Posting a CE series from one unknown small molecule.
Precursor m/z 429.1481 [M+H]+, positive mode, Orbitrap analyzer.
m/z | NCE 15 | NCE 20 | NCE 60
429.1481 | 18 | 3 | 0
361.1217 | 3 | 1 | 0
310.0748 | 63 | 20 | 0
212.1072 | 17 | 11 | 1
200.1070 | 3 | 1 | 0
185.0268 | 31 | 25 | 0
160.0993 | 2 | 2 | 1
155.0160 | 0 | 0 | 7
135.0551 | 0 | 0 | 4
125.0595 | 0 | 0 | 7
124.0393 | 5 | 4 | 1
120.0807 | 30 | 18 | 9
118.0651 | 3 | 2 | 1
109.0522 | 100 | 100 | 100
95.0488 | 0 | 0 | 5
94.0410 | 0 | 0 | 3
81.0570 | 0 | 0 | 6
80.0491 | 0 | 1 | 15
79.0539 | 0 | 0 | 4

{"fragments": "310.0748 C14H16NO5S+, 212.1072 C14H14NO+, 185.0268 C8H9O3S+, 120.0807 C8H10N+, 109.0522 C6H7NO+, 80.0491 C5H6N+", "formula": "C22H24N2O5S", "smiles": "COc1ccc(OC)c(S(=O)(=O)NCC(c2ccco2)N2CCc3ccccc32)c1"}
